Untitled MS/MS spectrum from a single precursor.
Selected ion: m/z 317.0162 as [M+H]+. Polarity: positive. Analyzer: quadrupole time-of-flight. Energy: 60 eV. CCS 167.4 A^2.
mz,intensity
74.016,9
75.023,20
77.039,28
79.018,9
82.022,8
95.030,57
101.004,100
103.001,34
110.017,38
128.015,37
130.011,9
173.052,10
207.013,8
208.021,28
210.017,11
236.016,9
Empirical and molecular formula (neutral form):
C12H10ClFN2O3S
Proper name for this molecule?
N-(5-chloropyridin-2-yl)-4-fluoro-3-methoxybenzene-1-sulfonamide
Which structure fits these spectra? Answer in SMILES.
COc1cc(S(=O)(=O)Nc2ccc(Cl)cn2)ccc1F
